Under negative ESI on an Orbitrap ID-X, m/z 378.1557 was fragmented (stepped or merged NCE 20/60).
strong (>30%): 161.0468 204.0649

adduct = [M+HCOO]-
formula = C18H23NO5
precursor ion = C19H24NO7-
smiles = COc1ccc(NC(=O)C2CC(=O)OC23CCOC(C)(C)C3)cc1
